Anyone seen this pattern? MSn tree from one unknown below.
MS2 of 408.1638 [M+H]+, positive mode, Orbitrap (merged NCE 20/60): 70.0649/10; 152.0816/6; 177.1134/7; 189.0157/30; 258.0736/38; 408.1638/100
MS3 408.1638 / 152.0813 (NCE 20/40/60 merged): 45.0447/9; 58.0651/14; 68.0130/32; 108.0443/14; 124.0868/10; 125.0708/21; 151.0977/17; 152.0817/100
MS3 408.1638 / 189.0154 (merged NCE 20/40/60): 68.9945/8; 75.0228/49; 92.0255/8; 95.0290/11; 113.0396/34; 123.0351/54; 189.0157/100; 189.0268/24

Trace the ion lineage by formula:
C19H21F3N5O2+, minus C11H17N5 gives C8H4F3O2+
1. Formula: C19H20F3N5O2
2. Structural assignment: CC1CN=C2C=C(N3CCN(C(=O)c4cccc(OC(F)(F)F)c4)CC3)N=CN21
3. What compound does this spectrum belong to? 1-{3-METHYL-2H,3H-IMIDAZO[1,2-C]PYRIMIDIN-7-YL}-4-[3-(TRIFLUOROMETHOXY)BENZOYL]PIPERAZINE
